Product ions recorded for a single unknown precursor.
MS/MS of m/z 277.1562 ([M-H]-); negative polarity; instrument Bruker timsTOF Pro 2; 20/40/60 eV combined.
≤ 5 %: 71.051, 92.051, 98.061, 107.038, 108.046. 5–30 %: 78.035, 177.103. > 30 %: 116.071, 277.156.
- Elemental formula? C15H22N2O3
- Which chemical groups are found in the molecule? amide, alcohol, pyridine
- Deduced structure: CC(C)C(O)C(=O)NC1CCCOC1c1ccncc1
